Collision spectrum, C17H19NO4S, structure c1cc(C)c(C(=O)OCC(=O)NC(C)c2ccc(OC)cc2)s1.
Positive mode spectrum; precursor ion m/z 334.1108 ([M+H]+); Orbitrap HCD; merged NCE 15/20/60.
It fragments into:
(79.0538) 8
(91.0538) 3
(103.0537) 7
(105.0694) 28
(120.0565) 5
(125.0051) 7
(135.0799) 100
(183.0107) 3
